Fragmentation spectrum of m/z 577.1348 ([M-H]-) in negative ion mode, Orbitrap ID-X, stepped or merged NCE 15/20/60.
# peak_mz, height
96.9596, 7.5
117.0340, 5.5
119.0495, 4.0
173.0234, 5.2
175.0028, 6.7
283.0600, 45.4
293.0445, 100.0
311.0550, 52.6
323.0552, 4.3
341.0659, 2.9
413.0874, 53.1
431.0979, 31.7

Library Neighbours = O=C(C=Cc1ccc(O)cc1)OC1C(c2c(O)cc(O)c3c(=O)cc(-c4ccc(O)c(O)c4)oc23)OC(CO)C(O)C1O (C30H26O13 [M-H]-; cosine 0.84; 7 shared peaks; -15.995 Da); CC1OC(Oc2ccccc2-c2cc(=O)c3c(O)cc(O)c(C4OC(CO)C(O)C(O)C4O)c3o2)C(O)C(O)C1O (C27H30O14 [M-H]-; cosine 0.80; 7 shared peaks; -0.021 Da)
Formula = C30H26O12
Fragments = 413.0874 C21H17O9-, 311.0550 C17H11O6-, 293.0445 C17H9O5-
Class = Flavonoids
Np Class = Shikimates and Phenylpropanoids > Flavonoids > Flavones
Smiles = O=C(C=Cc1ccc(O)cc1)OC1C(c2c(O)cc(O)c3c(=O)cc(-c4ccc(O)cc4)oc23)OC(CO)C(O)C1O
Name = Vitexin 2''-O-p-coumarate
